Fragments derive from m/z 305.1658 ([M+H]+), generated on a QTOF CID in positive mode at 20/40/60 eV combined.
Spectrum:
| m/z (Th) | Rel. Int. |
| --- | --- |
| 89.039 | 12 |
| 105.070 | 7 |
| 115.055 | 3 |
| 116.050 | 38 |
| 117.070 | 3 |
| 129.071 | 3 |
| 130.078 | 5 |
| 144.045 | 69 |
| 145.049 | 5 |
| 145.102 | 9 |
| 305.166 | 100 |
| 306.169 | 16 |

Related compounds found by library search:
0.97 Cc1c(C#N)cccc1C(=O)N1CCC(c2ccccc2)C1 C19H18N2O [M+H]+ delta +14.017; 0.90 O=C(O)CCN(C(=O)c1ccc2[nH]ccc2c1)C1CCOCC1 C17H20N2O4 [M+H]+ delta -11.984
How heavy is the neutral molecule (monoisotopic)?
304.1576
Formula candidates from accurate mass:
C17H21FN2O2 (-0.6 ppm), C7H19F3N8O2 (+0.7 ppm), C20H20N2O (+3.2 ppm), C7H22F2N8OS (-6.6 ppm); 24 CHNOPSFCl formulas within 10 ppm
Neutral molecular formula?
C20H20N2O
Fragmentation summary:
145.102 C11H13+, 144.045 C9H6NO+, 116.050 C8H6N+, 105.070 C8H9+, 89.039 C7H5+
What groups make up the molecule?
amide, nitrile, benzene ring, pyrrolidine
Resolved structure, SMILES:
Cc1ccccc1C1CCN(C(=O)c2cccc(CC#N)c2)C1
What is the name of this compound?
2-{3-[3-(2-methylphenyl)pyrrolidine-1-carbonyl]phenyl}acetonitrile
